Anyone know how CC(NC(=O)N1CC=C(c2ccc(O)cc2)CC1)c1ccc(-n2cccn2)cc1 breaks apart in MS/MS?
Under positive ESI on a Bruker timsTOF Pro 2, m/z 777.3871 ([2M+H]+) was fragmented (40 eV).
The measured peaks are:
STRONG (30-100%): m/z 171.0925, 389.1981
MEDIUM (5-30%): m/z 176.1074, 202.0862, 219.1139, 245.1294
WEAK (0-5%): m/z 145.0765, 147.0818, 159.0821, 214.0981
